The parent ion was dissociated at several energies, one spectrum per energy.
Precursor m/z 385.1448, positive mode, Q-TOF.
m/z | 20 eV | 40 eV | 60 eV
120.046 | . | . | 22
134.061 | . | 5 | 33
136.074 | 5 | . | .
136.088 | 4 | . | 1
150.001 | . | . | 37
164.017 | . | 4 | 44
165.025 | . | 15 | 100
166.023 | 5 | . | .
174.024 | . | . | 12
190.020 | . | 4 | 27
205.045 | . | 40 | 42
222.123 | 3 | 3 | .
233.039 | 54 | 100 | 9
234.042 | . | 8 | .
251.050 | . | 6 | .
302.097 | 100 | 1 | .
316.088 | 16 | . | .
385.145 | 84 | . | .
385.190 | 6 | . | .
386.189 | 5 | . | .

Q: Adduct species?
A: [M+H]+
Q: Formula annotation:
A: C18H20N6O2S
Q: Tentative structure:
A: COc1ccc(Nc2nc(C(=O)N3CCCC3c3nncn3C)cs2)cc1
